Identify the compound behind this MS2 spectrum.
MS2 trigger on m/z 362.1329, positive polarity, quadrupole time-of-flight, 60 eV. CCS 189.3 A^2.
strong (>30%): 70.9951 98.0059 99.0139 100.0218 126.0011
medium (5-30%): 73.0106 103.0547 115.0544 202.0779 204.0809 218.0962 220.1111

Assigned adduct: [M+H]+. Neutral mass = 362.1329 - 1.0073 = 361.1256 Da.
Formula: C21H19N3OS, +2.0 ppm, RDBE 14 (one of 88 candidates at 10 ppm).
Assign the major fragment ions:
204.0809 C15H10N+, loss of C6H10N2OS
126.0011 C5H4NOS+, loss of C16H16N2
115.0544 C9H7+, loss of C12H13N3OS
103.0547 C8H7+, loss of C13H13N3OS
100.0218 C4H6NS+, loss of C17H14N2O
99.0139 C4H5NS+, loss of C17H15N2O
98.0059 C4H4NS+, loss of C17H16N2O
Substructures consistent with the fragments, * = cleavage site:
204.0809 *C(c1ccccc1)c1c[nH]c2ccccc12
126.0011 *C(=O)c1scnc1C
103.0547 *CC(*)c1ccccc1
100.0218 *c1scnc1C
The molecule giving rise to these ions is c1ccccc1C(CNC(=O)c1scnc1C)c1c[nH]c2ccccc12 (C21H19N3OS).
